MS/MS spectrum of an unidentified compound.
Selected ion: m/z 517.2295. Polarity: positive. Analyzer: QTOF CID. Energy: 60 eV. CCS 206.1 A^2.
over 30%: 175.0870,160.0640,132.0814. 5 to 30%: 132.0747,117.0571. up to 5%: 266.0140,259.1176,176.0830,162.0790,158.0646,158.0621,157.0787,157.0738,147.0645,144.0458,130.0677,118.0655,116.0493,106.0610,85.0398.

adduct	[2M+H]+
formula	C13H14N4O2
name	5-{[(3-methyl-1,2,4-oxadiazol-5-yl)methyl]amino}-1,2,3,4-tetrahydroisoquinolin-1-one
smiles	Cc1noc(CNc2cccc3c2CCNC3=O)n1
